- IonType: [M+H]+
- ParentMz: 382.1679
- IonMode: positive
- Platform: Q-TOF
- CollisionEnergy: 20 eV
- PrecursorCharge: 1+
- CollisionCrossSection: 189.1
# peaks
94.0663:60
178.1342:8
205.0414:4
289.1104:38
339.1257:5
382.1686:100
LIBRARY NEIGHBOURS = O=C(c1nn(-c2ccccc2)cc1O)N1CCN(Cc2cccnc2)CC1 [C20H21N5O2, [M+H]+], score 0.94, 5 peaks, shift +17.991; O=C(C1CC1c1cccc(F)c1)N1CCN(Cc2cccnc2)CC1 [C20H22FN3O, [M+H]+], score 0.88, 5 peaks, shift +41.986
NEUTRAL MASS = 381.1601
CANDIDATE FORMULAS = C20H20FN5O2 (+1.4 ppm), C12H24FN7O4S (+3.1 ppm), C23H19N5O (+4.4 ppm), C15H27NO10 (-7.5 ppm), C25H20FN3 (-9.2 ppm); 81 CHNOPSFCl formulas within 10 ppm
FORMULA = C20H20FN5O2
SMILES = O=C(c1nn(-c2ccc(F)cc2)cc1O)N1CCN(Cc2cccnc2)CC1
NAME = 1-(4-fluorophenyl)-3-{4-[(pyridin-3-yl)methyl]piperazine-1-carbonyl}-1H-pyrazol-4-ol
